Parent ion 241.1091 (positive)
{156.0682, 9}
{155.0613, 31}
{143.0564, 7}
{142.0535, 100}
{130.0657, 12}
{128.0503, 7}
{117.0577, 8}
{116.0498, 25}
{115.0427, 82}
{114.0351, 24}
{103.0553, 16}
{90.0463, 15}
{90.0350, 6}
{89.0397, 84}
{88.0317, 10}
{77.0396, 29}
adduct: [M+H]+
formula: C13H12N4O
fragments: 155.0613 C10H7N2+; 142.0535 C9H6N2+; 128.0503 C9H6N+; 77.0396 C6H5+
groups: benzene ring, pyrazole
smiles: Cc1noc(-c2cc(C)n(-c3ccccc3)n2)n1
instrument: Bruker timsTOF Pro 2
collision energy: 60 eV
ccs: 154.3
